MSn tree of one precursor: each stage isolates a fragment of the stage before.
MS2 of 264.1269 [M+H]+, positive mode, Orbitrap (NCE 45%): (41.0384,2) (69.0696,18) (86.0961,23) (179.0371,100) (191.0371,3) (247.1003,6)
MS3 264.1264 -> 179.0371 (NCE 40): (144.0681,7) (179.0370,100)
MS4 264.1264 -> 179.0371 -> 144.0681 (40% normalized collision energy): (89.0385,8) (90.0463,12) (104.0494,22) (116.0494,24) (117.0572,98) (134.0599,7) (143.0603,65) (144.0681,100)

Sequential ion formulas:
C14H19ClN3+ -(C5H11N)-> C9H8ClN2+ -(Cl)-> C9H8N2+
Empirical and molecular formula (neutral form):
C14H18ClN3
Output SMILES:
CC(CCCN)Nc1ccnc2cc(Cl)ccc12
Putative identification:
Didesethyl Chloroquine
